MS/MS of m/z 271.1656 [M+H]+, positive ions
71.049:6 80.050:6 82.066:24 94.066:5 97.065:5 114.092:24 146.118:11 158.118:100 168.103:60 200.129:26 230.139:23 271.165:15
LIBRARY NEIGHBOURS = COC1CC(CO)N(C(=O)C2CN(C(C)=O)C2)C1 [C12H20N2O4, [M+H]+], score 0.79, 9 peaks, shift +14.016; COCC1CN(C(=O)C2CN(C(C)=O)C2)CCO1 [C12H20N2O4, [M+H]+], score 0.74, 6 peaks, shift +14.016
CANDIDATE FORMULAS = C13H22N2O4 (+1.4 ppm), C14H18N6 (-3.6 ppm), C16H21F3 (-4.5 ppm), C13H22F4O (-8.7 ppm); 12 CHNOPSFCl formulas within 10 ppm
FORMULA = C13H22N2O4
FRAGMENTS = 200.129 C10H18NO3+; 168.103 C9H14NO2+; 158.118 C8H16NO2+; 114.092 C6H12NO+; 82.066 C5H8N+
GROUPS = amide; methoxy; pyrrolidine
SMILES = COCC1CC(OC)CN1C(=O)C1CN(C(C)=O)C1
INSTRUMENT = Bruker timsTOF Pro 2
COLLISION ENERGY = 20/40/60 eV combined
CCS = 163.8
